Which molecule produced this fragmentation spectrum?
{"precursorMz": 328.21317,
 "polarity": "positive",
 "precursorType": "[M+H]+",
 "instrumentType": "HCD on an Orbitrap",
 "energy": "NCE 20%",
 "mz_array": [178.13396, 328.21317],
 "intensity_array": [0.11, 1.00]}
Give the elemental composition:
C18H25N5O
Can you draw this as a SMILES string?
CCc1cncc(C(=O)NC2CCCN(c3cc(C)nn3C)C2)c1
